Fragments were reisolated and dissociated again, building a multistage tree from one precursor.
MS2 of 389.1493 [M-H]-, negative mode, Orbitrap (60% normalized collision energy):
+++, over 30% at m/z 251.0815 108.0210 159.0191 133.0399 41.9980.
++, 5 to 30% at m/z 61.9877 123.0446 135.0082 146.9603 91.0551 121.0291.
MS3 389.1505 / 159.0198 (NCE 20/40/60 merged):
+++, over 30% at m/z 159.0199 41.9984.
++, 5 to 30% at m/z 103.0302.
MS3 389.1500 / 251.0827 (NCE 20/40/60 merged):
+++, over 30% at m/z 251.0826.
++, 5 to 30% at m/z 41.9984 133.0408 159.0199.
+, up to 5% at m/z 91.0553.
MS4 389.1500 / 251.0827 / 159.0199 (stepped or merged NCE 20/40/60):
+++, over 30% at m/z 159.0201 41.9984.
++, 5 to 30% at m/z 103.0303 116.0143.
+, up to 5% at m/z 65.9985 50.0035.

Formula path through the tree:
C23H21N2O4-, minus C15H18O2 gives C8H3N2O2-
C23H21N2O4-, minus C8H10O2 gives C15H11N2O2-, minus C7H8 gives C8H3N2O2-
formula	C23H22N2O4
smiles	COc1cccc(OC)c1C(=O)Nc1cccc(NC(=O)c2ccccc2C)c1
